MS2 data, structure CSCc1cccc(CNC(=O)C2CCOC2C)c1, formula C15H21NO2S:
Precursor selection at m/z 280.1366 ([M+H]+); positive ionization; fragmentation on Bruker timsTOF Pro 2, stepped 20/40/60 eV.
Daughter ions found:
**Major [30-100%]** 105.0705, 151.0582
**Moderate [5-30%]** 77.0396, 79.0551, 103.0548, 120.0814, 146.0608, 232.1339, 280.1372
**Minor [0-5%]** 69.0345, 85.0657, 91.0549, 168.0848, 188.1079
